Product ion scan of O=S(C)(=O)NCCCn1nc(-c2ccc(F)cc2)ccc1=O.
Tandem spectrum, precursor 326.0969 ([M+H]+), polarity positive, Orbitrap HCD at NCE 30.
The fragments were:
108.011:7 136.043:9 191.061:10 203.062:14 231.093:100 326.097:9
